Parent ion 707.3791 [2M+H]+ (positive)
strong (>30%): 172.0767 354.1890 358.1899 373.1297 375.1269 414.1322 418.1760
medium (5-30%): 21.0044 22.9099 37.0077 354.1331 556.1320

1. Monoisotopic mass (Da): 353.1852
2. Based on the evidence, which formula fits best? C19H23N5O2
3. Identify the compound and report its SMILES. CCn1cc(C(=O)N2CC(OC)C(c3cn(C)nn3)C2)c2ccccc21
4. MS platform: Bruker timsTOF Pro 2
5. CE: 40 eV
6. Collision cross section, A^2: 255.8
